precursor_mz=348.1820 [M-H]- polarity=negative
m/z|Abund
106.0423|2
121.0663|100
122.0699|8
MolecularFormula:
C19H27NO5
Precursor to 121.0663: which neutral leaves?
C11H17NO4
Compound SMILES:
Cc1ccc(C)c(OCCC(=O)NCC(C(=O)O)C2CCOCC2)c1
MS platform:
Bruker timsTOF Pro 2
Energy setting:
60 eV
Collision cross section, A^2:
190.0
